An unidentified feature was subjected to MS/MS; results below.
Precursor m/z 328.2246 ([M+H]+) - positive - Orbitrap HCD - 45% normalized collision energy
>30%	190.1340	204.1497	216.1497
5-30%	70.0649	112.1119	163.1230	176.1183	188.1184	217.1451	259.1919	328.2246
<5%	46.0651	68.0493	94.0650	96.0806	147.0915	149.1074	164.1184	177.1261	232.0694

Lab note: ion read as [M+H]+, so M = 328.2246 - 1.0073 = 327.2173 Da.
7 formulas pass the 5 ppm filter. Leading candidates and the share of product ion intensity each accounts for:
C17H25N7 +0.5 ppm, 99%
C14H26FN7O -2.9 ppm, 59%
C16H29N3O4 +4.6 ppm, 17%
Final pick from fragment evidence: C17H25N7, at +0.5 ppm, RDBE 9.
My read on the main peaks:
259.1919 C15H23N4+, loss of C2H3N3
216.1497 C13H18N3+, loss of C4H8N4
204.1497 C12H18N3+, loss of C5H8N4
190.1340 C11H16N3+, loss of C6H10N4
176.1183 C10H14N3+, loss of C7H12N4
Fragmentation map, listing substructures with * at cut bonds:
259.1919 *CCN1CCN(c2nc(C3CC3)nc(C)c2C)CC1
216.1497 *CCN(CC*)c1nc(C2CC2)nc(C)c1C
Hence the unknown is Cc1nc(C2CC2)nc(N2CCN(CCn3ccnn3)CC2)c1C, corresponding to C17H25N7.
